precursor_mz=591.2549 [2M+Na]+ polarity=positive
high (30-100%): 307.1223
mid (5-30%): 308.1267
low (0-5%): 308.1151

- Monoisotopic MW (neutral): 284.1325
- Deduce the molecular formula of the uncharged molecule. C17H17FN2O
- Which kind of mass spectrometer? Bruker timsTOF Pro 2
- CE: 20 eV
- Collision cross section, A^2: 241.0
